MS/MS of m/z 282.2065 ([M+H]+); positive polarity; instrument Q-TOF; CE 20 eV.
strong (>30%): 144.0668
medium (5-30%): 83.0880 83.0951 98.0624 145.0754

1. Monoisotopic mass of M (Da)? 281.1991
2. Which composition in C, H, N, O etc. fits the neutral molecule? C16H27NO3
3. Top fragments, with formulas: 144.0668 C6H10NO3+
4. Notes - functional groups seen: ester, amide
5. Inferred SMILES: CC1CCC(C(C)C)C(OC(=O)CNC(=O)C2CC2)C1
6. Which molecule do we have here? 5-methyl-2-(propan-2-yl)cyclohexyl 2-(cyclopropylformamido)acetate
